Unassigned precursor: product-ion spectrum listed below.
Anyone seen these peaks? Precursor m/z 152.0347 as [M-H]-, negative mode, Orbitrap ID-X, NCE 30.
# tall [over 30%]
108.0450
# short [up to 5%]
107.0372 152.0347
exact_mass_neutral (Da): 153.0426. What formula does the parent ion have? C7H6NO3-. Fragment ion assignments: 108.0450 C6H6NO-; 107.0372 C6H5NO-. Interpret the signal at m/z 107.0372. C6H5NO-. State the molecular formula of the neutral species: C7H7NO3. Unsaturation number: 5. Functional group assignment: carboxylic acid, phenol, aniline nitrogen, benzene ring. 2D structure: Nc1cc(C(=O)O)ccc1O. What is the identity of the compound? 3-Amino-4-hydroxybenzoic acid.
